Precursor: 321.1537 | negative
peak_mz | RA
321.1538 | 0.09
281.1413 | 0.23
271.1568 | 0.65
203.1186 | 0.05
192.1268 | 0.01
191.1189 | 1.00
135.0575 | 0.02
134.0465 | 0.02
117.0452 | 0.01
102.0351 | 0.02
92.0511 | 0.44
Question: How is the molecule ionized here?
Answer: [M-H]-
Question: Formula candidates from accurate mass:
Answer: C18H24ClFN2 (-0.7 ppm), C16H20F2N4O (+1.4 ppm), C16H28F2S2 (+2.9 ppm), C14H26O8 (-5.6 ppm), C15H28Cl2N2O (+9.6 ppm); 31 CHNOPSFCl formulas within 10 ppm
Question: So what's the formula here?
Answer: C16H20F2N4O
Question: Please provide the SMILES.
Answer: CC(C)(C)NC(=O)c1ccc(NCc2nccn2C(F)F)cc1
Question: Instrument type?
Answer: Bruker timsTOF Pro 2
Question: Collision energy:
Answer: 20/40/60 eV combined
Question: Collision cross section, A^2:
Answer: 182.7
